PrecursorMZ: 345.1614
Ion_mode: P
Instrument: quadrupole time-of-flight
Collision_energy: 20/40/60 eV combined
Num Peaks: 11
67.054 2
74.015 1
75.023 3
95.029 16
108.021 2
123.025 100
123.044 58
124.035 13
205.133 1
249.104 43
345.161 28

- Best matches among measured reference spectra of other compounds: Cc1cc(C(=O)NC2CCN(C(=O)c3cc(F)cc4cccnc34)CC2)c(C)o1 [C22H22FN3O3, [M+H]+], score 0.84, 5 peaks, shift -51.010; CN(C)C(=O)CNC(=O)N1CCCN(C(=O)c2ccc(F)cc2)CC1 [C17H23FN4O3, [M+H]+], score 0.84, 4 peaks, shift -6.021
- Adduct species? [M+H]+
- Possible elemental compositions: C19H21FN2O3 (+1.5 ppm), C17H26FO4P (-3.3 ppm), C19H24N2O2S (-5.0 ppm), C19H21F5 (-6.4 ppm), C14H27F2O5P (-6.7 ppm); 63 CHNOPSFCl formulas within 10 ppm
- Which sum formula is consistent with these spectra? C19H21FN2O3
- Assign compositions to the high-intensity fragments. 249.104 C13H14FN2O2+, 123.044 C7H7O2+, 123.025 C7H4FO+
- Which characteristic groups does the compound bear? amide; benzene ring; furan; aryl fluoride
- Candidate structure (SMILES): CCc1ccc(C(=O)N2CCCN(C(=O)c3ccccc3F)CC2)o1
- Compound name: 1-(5-ethylfuran-2-carbonyl)-4-(2-fluorobenzoyl)-1,4-diazepane
